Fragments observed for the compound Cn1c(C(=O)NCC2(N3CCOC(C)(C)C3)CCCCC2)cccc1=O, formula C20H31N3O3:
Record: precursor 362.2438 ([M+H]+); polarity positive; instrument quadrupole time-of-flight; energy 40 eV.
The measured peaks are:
{"peaks": [[67.0544, 5], [93.0700, 2], [95.0858, 57], [98.0968, 7], [108.0448, 39], [110.0601, 6], [116.1075, 84], [121.0401, 14], [122.0606, 31], [136.0397, 49], [153.0664, 100], [165.0660, 7], [247.1446, 57]]}
